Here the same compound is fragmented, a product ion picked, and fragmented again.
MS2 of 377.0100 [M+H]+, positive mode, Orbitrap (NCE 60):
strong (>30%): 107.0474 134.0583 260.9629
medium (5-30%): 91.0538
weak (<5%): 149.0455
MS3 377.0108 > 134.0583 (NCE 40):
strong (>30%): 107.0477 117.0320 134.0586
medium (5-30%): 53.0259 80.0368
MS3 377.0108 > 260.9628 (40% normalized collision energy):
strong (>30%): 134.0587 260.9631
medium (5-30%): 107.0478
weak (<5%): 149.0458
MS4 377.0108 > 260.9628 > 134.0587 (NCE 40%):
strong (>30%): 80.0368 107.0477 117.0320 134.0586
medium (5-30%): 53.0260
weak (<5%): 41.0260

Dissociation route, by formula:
C11H14IN4O3+ -(C5H8IO3)-> C6H6N4+
C11H14IN4O3+ -(C5H8O3)-> C6H6IN4+ -(I)-> C6H6N4+
{"formula": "C11H13IN4O3", "smiles": "Nc1ncnc2c1c(I)cn2C1CC(O)C(CO)O1"}
